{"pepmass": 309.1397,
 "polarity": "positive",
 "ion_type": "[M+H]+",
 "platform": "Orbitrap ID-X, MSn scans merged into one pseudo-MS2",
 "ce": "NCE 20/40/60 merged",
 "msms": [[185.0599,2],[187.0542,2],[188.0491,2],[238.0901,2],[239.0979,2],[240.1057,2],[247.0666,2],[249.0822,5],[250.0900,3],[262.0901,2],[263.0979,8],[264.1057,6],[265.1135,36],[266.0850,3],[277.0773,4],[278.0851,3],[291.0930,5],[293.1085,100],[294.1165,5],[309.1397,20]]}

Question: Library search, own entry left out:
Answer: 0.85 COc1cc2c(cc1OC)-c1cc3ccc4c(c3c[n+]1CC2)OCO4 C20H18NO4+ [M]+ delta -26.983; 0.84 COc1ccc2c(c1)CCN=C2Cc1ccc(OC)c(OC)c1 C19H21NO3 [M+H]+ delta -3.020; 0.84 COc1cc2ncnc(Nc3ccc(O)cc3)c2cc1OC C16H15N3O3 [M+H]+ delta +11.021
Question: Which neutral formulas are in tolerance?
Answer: C19H17FN2O (-0.2 ppm), C11H18F6N2O (+0.3 ppm), C15H26Cl2O2 (+4.7 ppm); 17 CHNOPSFCl formulas within 5 ppm
Question: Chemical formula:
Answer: C19H17FN2O
Question: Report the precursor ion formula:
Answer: C19H18FN2O+
Question: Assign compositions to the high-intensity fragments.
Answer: 293.1085 C18H14FN2O+; 265.1135 C17H14FN2+; 264.1057 C17H13FN2+; 263.0979 C17H12FN2+; 249.0822 C16H10FN2+
Question: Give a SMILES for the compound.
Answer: c1(N2CCc3c(C)nc4c(F)cccc4c32)cccc(OC)c1
